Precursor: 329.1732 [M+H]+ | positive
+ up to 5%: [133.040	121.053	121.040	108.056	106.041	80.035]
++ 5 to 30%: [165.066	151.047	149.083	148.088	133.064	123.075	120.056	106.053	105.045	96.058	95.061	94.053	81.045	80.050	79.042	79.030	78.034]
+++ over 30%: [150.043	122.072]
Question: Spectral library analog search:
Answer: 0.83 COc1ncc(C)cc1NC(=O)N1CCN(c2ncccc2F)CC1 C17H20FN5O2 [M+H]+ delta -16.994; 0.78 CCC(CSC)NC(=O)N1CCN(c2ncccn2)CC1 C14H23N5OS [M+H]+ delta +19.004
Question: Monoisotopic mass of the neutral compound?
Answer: 328.1648
Question: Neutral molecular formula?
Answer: C16H20N6O2
Question: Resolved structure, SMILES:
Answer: COc1ncc(C)cc1NC(=O)N1CCN(c2ncccn2)CC1
Question: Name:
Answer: N-(2-methoxy-5-methylpyridin-3-yl)-4-(pyrimidin-2-yl)piperazine-1-carboxamide
Question: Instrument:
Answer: Bruker timsTOF Pro 2
Question: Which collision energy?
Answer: 60 eV
